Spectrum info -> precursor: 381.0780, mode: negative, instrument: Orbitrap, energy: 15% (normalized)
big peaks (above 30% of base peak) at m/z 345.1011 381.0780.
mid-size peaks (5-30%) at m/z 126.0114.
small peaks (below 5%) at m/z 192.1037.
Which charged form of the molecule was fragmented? [M+Cl]-
Monoisotopic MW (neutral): 346.1084
Best-fit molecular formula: C18H19ClN2O3
Anyone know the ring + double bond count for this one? 10
Putative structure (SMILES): O=C(Nc1ccc(Cl)cc1)Nc1cccc(OCC2CCCO2)c1
